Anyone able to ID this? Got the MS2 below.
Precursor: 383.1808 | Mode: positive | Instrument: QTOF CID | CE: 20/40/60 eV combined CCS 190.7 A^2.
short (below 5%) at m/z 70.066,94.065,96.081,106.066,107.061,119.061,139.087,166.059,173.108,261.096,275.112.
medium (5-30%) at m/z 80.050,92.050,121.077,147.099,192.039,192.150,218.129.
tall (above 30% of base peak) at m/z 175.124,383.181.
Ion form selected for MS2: [M+H]+. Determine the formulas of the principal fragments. 261.096 C10H12F3N4O+, 218.129 C12H16N3O+, 192.039 C6H5F3N3O+, 106.066 C7H8N+, 92.050 C6H6N+. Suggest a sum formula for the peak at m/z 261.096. C10H12F3N4O+. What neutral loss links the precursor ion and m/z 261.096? C7H10N2. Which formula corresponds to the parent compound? C17H21F3N6O. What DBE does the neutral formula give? 9. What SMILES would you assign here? n1cc(NC(=O)NC2CCN(Cc3ccncc3)CC2)cn1CC(F)(F)F.
